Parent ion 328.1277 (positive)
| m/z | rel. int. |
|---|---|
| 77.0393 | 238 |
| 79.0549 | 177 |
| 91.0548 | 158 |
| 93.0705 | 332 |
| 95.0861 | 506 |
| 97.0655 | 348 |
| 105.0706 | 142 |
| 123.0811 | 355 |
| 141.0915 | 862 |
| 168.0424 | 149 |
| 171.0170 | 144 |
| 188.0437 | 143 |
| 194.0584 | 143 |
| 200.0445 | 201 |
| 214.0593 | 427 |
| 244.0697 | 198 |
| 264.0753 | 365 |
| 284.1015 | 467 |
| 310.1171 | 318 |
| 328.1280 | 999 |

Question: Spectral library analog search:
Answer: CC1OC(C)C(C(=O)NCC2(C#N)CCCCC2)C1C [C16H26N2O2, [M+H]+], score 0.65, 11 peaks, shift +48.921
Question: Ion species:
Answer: [M+H]+
Question: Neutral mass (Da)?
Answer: 327.1195
Question: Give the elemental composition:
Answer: C15H16F3N3O2
Question: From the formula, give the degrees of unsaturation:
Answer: 8
Question: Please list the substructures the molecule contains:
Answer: nitrile; pyridine; trifluoromethyl
Question: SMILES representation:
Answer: C12(CCOC1)CC(Nc1nc(C(F)(F)F)ccc1C#N)CCO2
Question: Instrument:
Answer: Bruker timsTOF Pro 2
Question: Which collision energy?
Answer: stepped 20/40/60 eV
Question: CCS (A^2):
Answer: 168.4
